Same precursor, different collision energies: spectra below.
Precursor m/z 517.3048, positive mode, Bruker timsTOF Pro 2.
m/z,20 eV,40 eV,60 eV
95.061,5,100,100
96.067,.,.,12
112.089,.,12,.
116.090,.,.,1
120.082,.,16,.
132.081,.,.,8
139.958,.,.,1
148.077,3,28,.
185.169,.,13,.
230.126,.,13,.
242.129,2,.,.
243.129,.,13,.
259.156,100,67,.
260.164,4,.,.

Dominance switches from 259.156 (C14H19N4O+) to 95.061 (C5H7N2+) across the collision energy range.
How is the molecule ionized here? [2M+H]+. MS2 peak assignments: 259.156 C14H19N4O+; 148.077 C9H10NO+; 120.082 C8H10N+; 112.089 C5H10N3+; 95.061 C5H7N2+. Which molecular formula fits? C14H18N4O. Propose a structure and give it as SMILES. Cn1cc(CNC(=O)C(CN)c2ccccc2)cn1.
